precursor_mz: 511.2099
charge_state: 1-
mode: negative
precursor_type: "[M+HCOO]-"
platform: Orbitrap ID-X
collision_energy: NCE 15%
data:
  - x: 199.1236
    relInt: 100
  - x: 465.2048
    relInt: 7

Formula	C27H26N6O2
Smiles	O=C(Nc1cccc(Cn2nc3ccccn3c2=O)c1)N1CCCC(c2cc3ccccc3[nH]2)C1
